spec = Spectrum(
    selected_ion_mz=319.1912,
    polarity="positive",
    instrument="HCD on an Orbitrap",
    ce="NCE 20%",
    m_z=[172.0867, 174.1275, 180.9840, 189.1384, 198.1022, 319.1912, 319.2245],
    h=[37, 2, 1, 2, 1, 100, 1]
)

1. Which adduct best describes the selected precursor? [M+H]+
2. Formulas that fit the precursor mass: C10H20F2N10 (-0.4 ppm), C12H23F5N4 (-1.1 ppm), C20H22N4 (-1.6 ppm), C19H26O4 (+2.6 ppm); 9 CHNOPSFCl formulas within 5 ppm
3. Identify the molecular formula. C20H22N4
4. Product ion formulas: 172.0867 C10H10N3+
5. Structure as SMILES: c1ccc(CCN2CCN(c3ncnc4ccccc34)CC2)cc1
